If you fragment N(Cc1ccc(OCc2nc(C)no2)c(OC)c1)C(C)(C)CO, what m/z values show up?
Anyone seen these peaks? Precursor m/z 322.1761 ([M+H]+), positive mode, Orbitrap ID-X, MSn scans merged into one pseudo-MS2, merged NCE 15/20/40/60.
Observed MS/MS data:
m/z 51.0229 I 0.06; m/z 56.0130 I 0.24; m/z 57.0447 I 0.08; m/z 67.0415 I 0.17; m/z 69.0446 I 0.31; m/z 95.0490 I 0.08; m/z 97.0396 I 0.12; m/z 107.0490 I 0.45; m/z 108.0569 I 0.06; m/z 135.0439 I 0.16; m/z 136.0519 I 0.09; m/z 233.0918 I 1.00
